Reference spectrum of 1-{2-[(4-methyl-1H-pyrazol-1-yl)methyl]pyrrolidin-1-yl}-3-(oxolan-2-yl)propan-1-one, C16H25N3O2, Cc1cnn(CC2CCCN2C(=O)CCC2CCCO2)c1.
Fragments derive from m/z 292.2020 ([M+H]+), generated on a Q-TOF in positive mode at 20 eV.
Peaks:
Tall (30-100%): [166.135 [C9H16N3+], 210.150 [C12H20NO2+], 292.203 [C16H26N3O2+]]
Medium (5-30%): [127.076 [C7H11O2+]]
Short (0-5%): [84.081 [C5H10N+]]
